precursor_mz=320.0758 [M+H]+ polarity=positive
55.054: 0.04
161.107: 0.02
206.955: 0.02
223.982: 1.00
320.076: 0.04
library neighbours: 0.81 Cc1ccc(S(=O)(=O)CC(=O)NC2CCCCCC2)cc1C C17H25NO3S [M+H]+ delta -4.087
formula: C15H18BrN3
precursor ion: C15H19BrN3+
smiles: Brc1ccc2ncnc(NC3CCCCCC3)c2c1
name: N-(6-bromo-4-quinazolinyl)-N-cycloheptylamine
instrument: Orbitrap ID-X
collision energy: NCE 45%
